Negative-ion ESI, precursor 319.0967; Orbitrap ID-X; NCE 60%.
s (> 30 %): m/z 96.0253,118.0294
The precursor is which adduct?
[M-H]-
What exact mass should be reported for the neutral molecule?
320.1040
Write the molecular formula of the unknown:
C15H17ClN4O2
What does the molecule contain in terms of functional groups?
amide, methoxy, benzene ring, pyrazole, aryl chloride
Canonical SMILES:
CCn1ncc(C=NNC(=O)c2cc(Cl)ccc2OC)c1C
